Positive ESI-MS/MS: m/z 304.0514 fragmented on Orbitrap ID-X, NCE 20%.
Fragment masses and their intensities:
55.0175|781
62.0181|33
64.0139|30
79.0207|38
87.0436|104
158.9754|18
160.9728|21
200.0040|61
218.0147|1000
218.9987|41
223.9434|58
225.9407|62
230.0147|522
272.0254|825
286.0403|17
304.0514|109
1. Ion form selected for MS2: [M+H]+
2. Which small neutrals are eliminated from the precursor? CH4O (methanol) to 272.0254, C3H6O2 (C3H6O2 (methyl acetate or propionic acid)) to 230.0147
3. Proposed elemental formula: C11H14ClN3O3S
4. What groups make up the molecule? ester; amide; methoxy; thioether; pyrimidine; aryl chloride
5. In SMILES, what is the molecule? CCSc1ncc(Cl)c(C(=O)NCCC(=O)OC)n1
